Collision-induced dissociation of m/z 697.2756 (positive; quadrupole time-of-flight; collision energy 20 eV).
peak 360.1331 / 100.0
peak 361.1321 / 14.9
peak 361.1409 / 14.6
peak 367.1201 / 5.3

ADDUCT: [2M+Na]+
FORMULA: C19H19N3O3
